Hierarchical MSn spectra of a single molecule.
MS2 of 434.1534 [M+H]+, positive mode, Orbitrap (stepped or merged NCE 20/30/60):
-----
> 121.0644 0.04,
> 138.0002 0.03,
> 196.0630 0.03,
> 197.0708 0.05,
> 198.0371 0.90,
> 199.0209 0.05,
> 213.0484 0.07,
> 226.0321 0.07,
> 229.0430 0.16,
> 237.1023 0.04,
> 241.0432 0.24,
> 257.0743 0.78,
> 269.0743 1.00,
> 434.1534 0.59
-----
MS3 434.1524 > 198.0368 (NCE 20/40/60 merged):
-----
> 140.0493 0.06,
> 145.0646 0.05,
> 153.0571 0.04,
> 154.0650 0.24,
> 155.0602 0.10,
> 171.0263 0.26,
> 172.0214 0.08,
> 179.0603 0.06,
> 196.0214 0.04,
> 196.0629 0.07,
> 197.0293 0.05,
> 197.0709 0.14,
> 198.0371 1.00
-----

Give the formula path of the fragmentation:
C24H24N3O3S+ -(C12H16N2O3)-> C12H8NS+
formula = C24H23N3O3S
smiles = CCN1C(=O)c2cccnc2Sc2cc(CNC(=O)COc3cccc(C)c3)ccc21
name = N-[(6-ETHYL-5-OXO-5,6-DIHYDROPYRIDO[2,3-B][1,5]BENZOTHIAZEPIN-9-YL)METHYL]-2-(3-METHYLPHENOXY)ACETAMIDE
